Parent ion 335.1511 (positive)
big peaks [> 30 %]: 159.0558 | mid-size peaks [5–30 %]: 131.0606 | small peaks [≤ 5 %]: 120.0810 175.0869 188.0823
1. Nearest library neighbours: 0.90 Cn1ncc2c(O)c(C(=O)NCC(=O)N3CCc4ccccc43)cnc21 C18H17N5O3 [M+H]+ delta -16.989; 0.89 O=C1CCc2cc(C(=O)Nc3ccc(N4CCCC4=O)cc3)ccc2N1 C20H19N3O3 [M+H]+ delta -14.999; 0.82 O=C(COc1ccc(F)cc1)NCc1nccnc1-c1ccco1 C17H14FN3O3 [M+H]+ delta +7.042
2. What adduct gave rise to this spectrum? [M+H]+
3. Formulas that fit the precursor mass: C19H18N4O2 (+2.5 ppm), C15H26O6S (-3.5 ppm), C10H25Cl2FN6O (-3.8 ppm), C9H24F2N6OS2 (+5.1 ppm); 57 CHNOPSFCl formulas within 10 ppm
4. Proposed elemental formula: C19H18N4O2
5. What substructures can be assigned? amide; lactam; benzene ring; piperazine; imidazole
6. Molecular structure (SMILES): Cn1cnc2cc(C(=O)N3CCN(c4ccccc4)C(=O)C3)ccc21
7. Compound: 4-(1-methyl-1H-1,3-benzodiazole-5-carbonyl)-1-phenylpiperazin-2-one
8. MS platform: Bruker timsTOF Pro 2
9. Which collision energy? 40 eV
10. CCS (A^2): 189.0
